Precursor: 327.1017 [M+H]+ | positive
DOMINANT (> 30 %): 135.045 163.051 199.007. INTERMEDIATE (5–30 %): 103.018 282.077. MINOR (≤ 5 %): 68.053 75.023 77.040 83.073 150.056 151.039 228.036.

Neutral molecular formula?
C14H18N2O5S
Write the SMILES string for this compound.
COC(=O)c1ccc(S(=O)(=O)N2CCCC(C(N)=O)C2)cc1
Which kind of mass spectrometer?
Bruker timsTOF Pro 2
Which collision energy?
40 eV
CCS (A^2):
173.4
